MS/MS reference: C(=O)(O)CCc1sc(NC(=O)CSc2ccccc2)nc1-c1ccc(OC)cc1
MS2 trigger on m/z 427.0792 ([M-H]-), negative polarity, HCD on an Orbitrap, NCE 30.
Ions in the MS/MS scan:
strong (>30%): 191.0276 191.0524
medium (5-30%): 149.0059 166.0323 199.0869 235.0425 277.0644 427.0784
